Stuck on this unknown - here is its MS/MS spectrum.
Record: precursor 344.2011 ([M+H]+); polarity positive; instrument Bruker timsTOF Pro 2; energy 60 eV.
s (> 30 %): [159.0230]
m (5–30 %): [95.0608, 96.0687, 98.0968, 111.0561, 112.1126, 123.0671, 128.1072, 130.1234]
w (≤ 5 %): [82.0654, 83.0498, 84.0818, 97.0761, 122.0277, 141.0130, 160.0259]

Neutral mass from [M+H]+: 344.2011 - 1.0073 = 343.1938 Da.
Even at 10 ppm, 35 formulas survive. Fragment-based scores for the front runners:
C24H25NO +0.6 ppm, 73%
C14H23F2N7O +1.8 ppm, 97%
C16H29N3O3S +2.5 ppm, 98%
C14H31FNO5P +4.2 ppm, 77%
Best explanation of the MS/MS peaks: C16H29N3O3S (+2.5 ppm, RDBE 4).
Breaking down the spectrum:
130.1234 C7H16NO+, loss of C9H14N2O2S
128.1072 C7H14NO+, loss of C9H16N2O2S
112.1126 C7H14N+, loss of C9H16N2O3S
98.0968 C6H12N+, loss of C10H18N2O3S
97.0761 C5H9N2+, loss of C11H21NO3S
96.0687 C5H8N2+, loss of C11H22NO3S
95.0608 C5H7N2+, loss of C11H23NO3S
83.0498 C5H7O+, loss of C11H23N3O2S
82.0654 C5H8N+, loss of C11H22N2O3S
Structural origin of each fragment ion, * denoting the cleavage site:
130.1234 *N(CC)CC1CCOC1
128.1072 *N(CC)CC1CCOC1
97.0761 *c1c(C)nn(*)c1C
96.0687 *c1c(C)nn(*)c1C
Our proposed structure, CCN(CC1CCOC1)S(=O)(=O)c1c(C)nn(C(C)(C)C)c1C, matches the formula C16H29N3O3S.
